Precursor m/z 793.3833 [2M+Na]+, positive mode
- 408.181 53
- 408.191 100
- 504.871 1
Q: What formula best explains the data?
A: C19H26F3N3O2
Q: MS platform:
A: Bruker timsTOF Pro 2
Q: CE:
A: 60 eV
Q: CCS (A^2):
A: 279.1
